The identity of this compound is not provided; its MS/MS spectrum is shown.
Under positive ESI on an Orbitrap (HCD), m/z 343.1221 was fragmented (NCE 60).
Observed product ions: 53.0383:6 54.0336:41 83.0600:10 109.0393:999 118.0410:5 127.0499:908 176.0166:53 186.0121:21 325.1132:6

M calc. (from [M+H]+): 343.1221 - 1.0073 = 342.1148 Da
Formula: C17H18N4O2S, -0.7 ppm, RDBE 11 (one of 37 candidates at 5 ppm).
Working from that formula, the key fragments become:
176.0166 C9H6NOS+, loss of C8H13N3O
109.0393 C5H5N2O+, loss of C12H14N2OS
Fragments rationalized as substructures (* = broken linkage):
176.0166 *Oc1ccc(-c2csc(*)n2)cc1
109.0393 *C(=O)c1ccn(C)n1
Our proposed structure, CCCOc1ccc(-c2csc(NC(=O)c3ccn(C)n3)n2)cc1, matches the formula C17H18N4O2S.
